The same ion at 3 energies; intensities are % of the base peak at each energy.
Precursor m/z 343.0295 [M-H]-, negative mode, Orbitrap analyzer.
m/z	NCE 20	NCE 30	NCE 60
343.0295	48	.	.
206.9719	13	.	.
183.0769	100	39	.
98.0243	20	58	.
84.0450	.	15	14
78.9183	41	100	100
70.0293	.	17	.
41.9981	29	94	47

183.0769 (C8H11N2O3-) rules the low-energy spectrum, and 78.9183 (Br-) rules the high-energy one.
fragments	183.0769 C8H11N2O3-; 98.0243 C4H4NO2-; 84.0450 C4H6NO-; 78.9183 Br-; 70.0293 C3H4NO-; 41.9981 CNO-
formula	C13H17BrN2O4
smiles	Cc1cc(C(=O)NCC(O)CN2CCCC2=O)oc1Br
